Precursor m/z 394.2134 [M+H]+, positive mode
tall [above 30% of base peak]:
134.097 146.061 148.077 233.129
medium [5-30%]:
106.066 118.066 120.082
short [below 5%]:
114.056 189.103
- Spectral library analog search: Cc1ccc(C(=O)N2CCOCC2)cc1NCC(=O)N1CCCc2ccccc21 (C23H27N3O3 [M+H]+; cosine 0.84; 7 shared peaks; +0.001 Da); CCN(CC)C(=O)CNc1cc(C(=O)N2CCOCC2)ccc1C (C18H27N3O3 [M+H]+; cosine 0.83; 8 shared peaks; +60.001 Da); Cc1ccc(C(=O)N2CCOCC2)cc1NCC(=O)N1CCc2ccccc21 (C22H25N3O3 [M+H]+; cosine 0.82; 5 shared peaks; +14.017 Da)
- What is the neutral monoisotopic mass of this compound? 393.2052
- Proposed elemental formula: C23H27N3O3
- Fragment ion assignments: 233.129 C13H17N2O2+; 189.103 C11H13N2O+; 148.077 C9H10NO+; 146.061 C9H8NO+; 134.097 C9H12N+; 120.082 C8H10N+; 118.066 C8H8N+; 106.066 C7H8N+
- Structure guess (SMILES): Cc1c(NCC(=O)N2c3ccccc3CC2C)cccc1C(=O)N1CCOCC1
- Title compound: 1-(2-methyl-2,3-dihydro-1H-indol-1-yl)-2-{[2-methyl-3-(morpholine-4-carbonyl)phenyl]amino}ethan-1-one
- MS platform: Bruker timsTOF Pro 2
- Which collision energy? 40 eV
- CCS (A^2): 206.6
